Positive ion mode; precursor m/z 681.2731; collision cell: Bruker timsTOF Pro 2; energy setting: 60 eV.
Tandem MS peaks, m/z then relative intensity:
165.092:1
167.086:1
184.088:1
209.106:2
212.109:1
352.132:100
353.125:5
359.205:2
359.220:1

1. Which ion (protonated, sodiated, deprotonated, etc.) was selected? [2M+Na]+
2. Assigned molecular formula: C22H19NO2
3. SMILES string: O=C(NC1COc2ccccc21)C(c1ccccc1)c1ccccc1
4. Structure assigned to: N-(2,3-dihydro-1-benzofuran-3-yl)-2,2-diphenylacetamide
